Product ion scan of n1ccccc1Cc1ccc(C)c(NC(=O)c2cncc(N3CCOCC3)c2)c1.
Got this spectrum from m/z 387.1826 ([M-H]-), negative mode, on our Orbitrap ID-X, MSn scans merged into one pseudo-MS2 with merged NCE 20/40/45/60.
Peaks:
41.9984 75 CNO-
66.0349 196 C4H4N-
94.0299 999
163.0876 55 C9H11N2O-
223.0877 384 C14H11N2O-
387.1827 471 C23H23N4O2-
